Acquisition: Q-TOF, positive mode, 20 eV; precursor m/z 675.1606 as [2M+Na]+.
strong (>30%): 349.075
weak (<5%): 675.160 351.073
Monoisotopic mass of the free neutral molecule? 326.0849. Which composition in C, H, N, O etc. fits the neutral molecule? C13H15FN4O3S. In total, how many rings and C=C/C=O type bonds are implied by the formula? 8.
